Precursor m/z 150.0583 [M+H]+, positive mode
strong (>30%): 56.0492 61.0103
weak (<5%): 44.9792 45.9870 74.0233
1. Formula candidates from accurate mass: C5H11NO2S (-0.2 ppm), C3H5F2N5 (-1.9 ppm)
2. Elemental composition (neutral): C5H11NO2S
3. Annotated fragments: 61.0103 C2H5S+, 56.0492 C3H6N+, 44.9792 CHS+
4. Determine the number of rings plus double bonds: 1
5. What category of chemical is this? Organic acids and derivatives > Carboxylic acids and derivatives > Amino acids, peptides, and analogues
6. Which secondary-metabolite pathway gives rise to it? Amino acids and Peptides / Small peptides / Aminoacids
7. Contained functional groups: carboxylic acid; primary amine; thioether
8. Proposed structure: CSCCC(N)C(=O)O
9. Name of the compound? methionine
10. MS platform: Orbitrap ID-X
11. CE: NCE 60%
